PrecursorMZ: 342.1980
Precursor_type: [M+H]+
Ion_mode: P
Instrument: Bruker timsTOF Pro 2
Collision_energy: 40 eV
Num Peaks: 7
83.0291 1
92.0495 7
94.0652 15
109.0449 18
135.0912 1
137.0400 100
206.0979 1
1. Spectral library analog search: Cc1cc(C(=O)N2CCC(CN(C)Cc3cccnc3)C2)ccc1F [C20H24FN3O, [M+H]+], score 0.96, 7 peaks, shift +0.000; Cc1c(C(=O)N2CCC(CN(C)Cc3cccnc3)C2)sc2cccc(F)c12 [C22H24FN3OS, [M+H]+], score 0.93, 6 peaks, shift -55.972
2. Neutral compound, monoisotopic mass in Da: 341.1903
3. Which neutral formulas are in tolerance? C11H27N5O7 (-1.0 ppm), C20H24FN3O (+1.1 ppm), C13H32N3O3PS (+1.5 ppm), C23H23N3 (+4.5 ppm); 30 CHNOPSFCl formulas within 10 ppm
4. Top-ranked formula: C20H24FN3O
5. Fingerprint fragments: 109.0449 = fluorobenzyl
6. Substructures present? amide; tertiary amine; benzene ring; pyridine; pyrrolidine; aryl fluoride
7. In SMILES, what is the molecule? Cc1cc(F)ccc1C(=O)N1CCC(CN(C)Cc2cccnc2)C1
